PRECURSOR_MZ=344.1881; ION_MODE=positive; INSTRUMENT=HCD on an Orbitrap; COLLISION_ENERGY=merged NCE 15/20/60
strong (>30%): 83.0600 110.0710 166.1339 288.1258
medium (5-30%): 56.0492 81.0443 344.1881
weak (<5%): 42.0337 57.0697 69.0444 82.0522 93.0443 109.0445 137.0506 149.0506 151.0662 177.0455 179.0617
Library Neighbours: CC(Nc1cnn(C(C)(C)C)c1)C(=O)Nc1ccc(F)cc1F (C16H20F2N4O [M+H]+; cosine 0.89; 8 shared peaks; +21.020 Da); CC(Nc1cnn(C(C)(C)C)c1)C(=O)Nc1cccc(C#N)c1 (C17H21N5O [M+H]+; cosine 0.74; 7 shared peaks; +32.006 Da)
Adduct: [M+H]+
Formula: C18H22FN5O
Precursor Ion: C18H23FN5O+
Neutral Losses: C4H8 (butene) to 288.1258
Diagnostic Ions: 109.0445 = fluorobenzyl; 57.0697 = butyl cation
Groups: benzene ring, pyrazole, aryl fluoride
Smiles: c1cc(-c2noc(C(C)Nc3cnn(C(C)(C)C)c3)n2)cc(C)c1F
